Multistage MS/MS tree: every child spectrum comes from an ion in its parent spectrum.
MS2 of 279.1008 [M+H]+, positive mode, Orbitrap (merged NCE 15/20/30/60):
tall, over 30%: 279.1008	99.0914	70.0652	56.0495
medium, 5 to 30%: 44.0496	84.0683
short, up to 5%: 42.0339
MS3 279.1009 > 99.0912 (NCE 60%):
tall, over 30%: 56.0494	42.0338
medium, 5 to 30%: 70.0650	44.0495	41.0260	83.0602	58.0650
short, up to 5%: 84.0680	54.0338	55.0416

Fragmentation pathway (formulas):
C13H16ClN4O+ -(C8H5ClN2O)-> C5H11N2+
Formula	C13H15ClN4O
Name	6-chloro-2-[(piperazin-1-yl)methyl]-3,4-dihydroquinazolin-4-one
Smiles	O=c1nc(CN2CCNCC2)[nH]c2ccc(Cl)cc12
